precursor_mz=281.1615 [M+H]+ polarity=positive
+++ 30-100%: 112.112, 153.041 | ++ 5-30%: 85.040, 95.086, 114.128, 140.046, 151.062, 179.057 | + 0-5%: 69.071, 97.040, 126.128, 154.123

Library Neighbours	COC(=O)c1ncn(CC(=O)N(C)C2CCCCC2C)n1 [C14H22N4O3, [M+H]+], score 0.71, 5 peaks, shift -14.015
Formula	C13H20N4O3
Groups	ester, amide, methoxy, piperidine
Smiles	COC(=O)c1cn(CC(=O)N2C(C)CCCC2C)nn1
Instrument	Bruker timsTOF Pro 2
Collision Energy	40 eV
Ccs	168.0
